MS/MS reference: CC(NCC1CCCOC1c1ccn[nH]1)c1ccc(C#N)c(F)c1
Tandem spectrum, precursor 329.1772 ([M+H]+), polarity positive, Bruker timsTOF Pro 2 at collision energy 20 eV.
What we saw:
135.0921 229
148.0562 33
153.1028 999
177.0825 109
329.1773 117
